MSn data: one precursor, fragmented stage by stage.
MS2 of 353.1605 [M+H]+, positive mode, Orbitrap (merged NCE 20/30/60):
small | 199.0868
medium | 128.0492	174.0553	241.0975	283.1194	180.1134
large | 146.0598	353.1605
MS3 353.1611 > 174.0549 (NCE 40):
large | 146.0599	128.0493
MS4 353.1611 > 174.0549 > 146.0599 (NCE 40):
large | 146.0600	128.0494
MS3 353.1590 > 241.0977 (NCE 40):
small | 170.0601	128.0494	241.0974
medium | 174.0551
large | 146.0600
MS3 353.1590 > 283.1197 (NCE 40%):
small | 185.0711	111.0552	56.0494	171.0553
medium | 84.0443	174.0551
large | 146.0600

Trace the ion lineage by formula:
C19H21N4O3+ -(C5H8N2O)-> C14H13N2O2+
C19H21N4O3+ -(C4H6O)-> C15H15N4O2+
FORMULA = C19H20N4O3
SMILES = CC(C)c1nc(C2CN(C(=O)c3ccc4ccccc4n3)CCO2)no1
